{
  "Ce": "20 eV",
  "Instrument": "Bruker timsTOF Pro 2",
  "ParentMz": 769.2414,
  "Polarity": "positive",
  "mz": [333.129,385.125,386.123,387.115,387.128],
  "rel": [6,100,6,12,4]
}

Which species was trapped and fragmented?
[2M+H]+
Deduce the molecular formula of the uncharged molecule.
C17H24N2O4S2
Parent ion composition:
C34H49N4O8S4+
Identify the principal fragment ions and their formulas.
385.125 C17H25N2O4S2+
